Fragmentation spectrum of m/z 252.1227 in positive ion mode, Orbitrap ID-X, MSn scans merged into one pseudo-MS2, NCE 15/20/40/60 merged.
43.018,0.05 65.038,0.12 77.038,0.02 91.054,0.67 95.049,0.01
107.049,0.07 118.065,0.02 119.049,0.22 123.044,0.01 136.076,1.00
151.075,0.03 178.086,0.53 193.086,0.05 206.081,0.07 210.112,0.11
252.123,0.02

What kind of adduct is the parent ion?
[M+H]+
What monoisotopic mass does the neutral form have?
251.1158
Proposed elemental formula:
C13H17NO4
Top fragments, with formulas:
210.112 C11H16NO3+; 206.081 C11H12NO3+; 178.086 C10H12NO2+; 136.076 C8H10NO+; 119.049 C8H7O+; 107.049 C7H7O+; 91.054 C7H7+; 65.038 C5H5+
Which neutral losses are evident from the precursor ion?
C2H2O (ketene) to 210.112; C2H6O (ethanol) to 206.081
Substructure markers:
136.076 = tyrosine immonium, 107.049 = hydroxybenzyl, 91.054 = benzyl/tropylium
What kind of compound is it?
Amino acids, peptides, and analogues
Structure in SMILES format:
CCOC(=O)C(Cc1ccc(O)cc1)NC(C)=O
